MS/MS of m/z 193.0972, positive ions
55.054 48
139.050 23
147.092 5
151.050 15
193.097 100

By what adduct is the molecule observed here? [M+H]+. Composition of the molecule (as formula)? C10H12N2O2. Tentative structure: O=C(O)c1ccnc(NC2CCC2)c1. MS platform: Orbitrap ID-X. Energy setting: NCE 20.
